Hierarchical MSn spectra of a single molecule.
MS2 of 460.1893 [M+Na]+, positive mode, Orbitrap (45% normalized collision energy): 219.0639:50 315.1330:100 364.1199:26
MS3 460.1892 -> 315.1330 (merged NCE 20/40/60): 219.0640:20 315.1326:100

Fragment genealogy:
C22H27N7NaOS+ -(C6H11NOS)-> C16H16N6Na+
formula	C22H27N7OS
smiles	CCN(CC)C(=O)CSc1nc2ccccc2c2nc(CCn3nc(C)cc3C)nn12
